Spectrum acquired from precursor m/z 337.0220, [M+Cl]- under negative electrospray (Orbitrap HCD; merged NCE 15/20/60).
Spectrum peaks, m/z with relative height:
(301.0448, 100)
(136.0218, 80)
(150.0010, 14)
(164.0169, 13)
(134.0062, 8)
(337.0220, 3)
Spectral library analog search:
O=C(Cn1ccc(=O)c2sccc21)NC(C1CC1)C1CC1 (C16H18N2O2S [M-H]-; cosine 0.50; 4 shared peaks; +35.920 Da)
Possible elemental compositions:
C15H11FN2O2S (+0.2 ppm), C15H8F6 (-1.4 ppm), C14H13ClF2O3 (+1.6 ppm), C7H15FN4O4S2 (+2.4 ppm); 31 CHNOPSFCl formulas within 5 ppm
Neutral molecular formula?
C15H11FN2O2S
Assign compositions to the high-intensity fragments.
301.0448 C15H10FN2O2S-, 164.0169 C8H6NOS-
Precursor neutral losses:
ClH (hydrogen chloride) to 301.0448
Double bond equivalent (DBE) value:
11
Suggested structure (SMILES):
O=C(Cn1c(=O)sc2ccccc21)Nc1cccc(F)c1
Library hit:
N-(3-fluorophenyl)-2-(2-oxo-1,3-benzothiazol-3(2H)-yl)acetamide
